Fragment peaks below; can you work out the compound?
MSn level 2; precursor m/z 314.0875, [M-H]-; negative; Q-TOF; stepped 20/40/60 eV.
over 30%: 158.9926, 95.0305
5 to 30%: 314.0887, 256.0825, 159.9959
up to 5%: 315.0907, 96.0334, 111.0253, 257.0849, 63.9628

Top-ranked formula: C14H18FNO4S. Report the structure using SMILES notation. O=C(O)CN(C1CCCCC1)S(=O)(=O)c1ccc(F)cc1.
